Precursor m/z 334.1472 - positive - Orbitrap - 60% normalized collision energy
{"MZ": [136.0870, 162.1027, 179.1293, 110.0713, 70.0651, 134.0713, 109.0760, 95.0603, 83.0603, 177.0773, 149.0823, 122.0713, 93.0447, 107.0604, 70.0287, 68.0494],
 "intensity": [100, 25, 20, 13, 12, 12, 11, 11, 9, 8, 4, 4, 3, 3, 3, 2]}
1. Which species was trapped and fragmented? [M+H]+
2. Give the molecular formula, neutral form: C16H17F2N5O
3. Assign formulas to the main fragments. 179.1293 C9H15N4+, 162.1027 C9H12N3+, 136.0870 C7H10N3+, 134.0713 C7H8N3+, 110.0713 C5H8N3+, 95.0603 C5H7N2+, 83.0603 C4H7N2+, 70.0651 C4H8N+
4. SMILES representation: Cc1ccc(N2CCN(C(=O)Nc3cc(F)cc(F)c3)CC2)nn1
